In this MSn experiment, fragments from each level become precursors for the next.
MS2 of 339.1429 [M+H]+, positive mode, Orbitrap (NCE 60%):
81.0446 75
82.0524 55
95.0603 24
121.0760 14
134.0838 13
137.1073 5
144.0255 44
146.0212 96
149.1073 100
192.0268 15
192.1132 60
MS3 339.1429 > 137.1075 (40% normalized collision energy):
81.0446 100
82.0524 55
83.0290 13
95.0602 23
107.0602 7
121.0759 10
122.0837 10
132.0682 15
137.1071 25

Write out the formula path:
C16H18F3N4O+ -(C8H5F3N2O)-> C8H13N2+
Question: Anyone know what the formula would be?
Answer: C16H17F3N4O
Question: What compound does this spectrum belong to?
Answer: 2-{4-[(1H-imidazol-2-yl)methyl]piperidine-1-carbonyl}-3-(trifluoromethyl)pyridine
Question: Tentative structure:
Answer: O=C(c1ncccc1C(F)(F)F)N1CCC(Cc2ncc[nH]2)CC1
